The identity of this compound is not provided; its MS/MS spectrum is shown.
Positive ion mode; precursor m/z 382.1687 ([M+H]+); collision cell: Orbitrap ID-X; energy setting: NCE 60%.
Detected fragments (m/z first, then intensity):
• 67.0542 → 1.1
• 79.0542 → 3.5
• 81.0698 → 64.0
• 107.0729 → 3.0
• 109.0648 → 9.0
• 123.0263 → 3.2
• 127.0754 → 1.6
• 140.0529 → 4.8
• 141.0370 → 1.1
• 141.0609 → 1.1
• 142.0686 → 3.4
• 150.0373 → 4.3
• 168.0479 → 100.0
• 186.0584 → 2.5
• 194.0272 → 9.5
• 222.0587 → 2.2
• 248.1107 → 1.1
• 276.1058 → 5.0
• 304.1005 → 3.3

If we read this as [M+H]+, the neutral should be 382.1687 - 1.0073 = 381.1614 Da.
37 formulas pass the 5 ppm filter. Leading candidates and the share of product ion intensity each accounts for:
C12H27N7O3S2 -0.7 ppm, 92%
C19H27NO5S +1.1 ppm, 100%
C11H23N7O8 +1.6 ppm, 92%
C14H28ClN5O3S +3.4 ppm, 92%
C13H28N5O4PS +3.8 ppm, 95%
Fragment-based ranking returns C19H27NO5S; error = +1.1 ppm, RDBE = 7.
How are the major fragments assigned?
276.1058 C15H18NO2S+, loss of C4H10O3
194.0272 C9H8NO2S+, loss of C10H20O3
168.0479 C8H10NOS+, loss of C11H18O4
109.0648 C7H9O+, loss of C12H19NO4S
81.0698 C6H9+, loss of C13H19NO5S
Likely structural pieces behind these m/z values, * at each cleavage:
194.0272 *C(=O)Nc1sc(C)c(CC)c1C(*)=O
81.0698 *C1CCCCC1*
ID: C(=O)(O)C1CCCCC1C(=O)Nc1sc(C)c(CC)c1C(=O)OC(C)C  FORMULA: C19H27NO5S
